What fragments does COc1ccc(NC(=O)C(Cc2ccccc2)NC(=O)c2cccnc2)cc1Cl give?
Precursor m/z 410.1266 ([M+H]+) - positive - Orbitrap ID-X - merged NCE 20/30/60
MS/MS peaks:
Dominant: m/z 106.0284 [C6H4NO+],225.1023 [C14H13N2O+]
Intermediate: m/z 78.0335 [C5H4N+],134.0471,196.0754,253.0971 [C15H13N2O2+],410.1268 [C22H21ClN3O3+]
Minor: m/z 79.0413 [C5H5N+],96.0440,108.0440 [C6H6NO+],180.0805,198.0909,208.0754 [C14H10NO+]
